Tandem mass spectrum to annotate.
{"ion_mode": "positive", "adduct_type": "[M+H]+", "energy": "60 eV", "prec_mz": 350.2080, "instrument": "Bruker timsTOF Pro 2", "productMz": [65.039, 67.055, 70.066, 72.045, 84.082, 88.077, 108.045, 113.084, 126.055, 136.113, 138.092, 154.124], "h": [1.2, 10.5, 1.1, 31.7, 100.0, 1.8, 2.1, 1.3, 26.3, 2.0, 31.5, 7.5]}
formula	C18H27N3O4
smiles	Cc1cc(O)cc(=O)n1CCC(=O)NC1CCCC1N1CCC(O)C1
